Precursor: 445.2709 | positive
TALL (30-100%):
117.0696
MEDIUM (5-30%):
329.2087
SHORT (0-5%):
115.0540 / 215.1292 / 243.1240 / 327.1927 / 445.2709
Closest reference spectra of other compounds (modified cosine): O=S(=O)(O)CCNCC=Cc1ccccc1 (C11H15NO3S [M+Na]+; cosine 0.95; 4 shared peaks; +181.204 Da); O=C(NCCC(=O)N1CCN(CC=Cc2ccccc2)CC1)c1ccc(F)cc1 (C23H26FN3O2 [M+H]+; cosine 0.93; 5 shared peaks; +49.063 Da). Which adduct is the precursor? [M+H]+. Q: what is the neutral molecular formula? C26H32N6O. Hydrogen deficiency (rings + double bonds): 14. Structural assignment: Cc1cc(C)nc(-n2nc(C)c(CC(=O)N3CCN(CC=Cc4ccccc4)CC3)c2C)n1. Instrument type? Orbitrap ID-X. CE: NCE 30%.
